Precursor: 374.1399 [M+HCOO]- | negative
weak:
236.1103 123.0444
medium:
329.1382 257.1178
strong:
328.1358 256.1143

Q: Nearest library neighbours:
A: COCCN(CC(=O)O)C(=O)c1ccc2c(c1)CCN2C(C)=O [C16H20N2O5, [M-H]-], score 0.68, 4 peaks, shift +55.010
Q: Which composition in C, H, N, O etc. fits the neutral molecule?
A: C19H20FNO3
Q: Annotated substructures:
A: amide; alcohol; benzene ring; aryl fluoride
Q: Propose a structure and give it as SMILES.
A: CC(Oc1cccc(CO)c1)C(=O)NC1(c2ccc(F)cc2)CC1
Q: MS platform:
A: Bruker timsTOF Pro 2
Q: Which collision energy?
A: 20 eV
Q: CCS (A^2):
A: 183.9
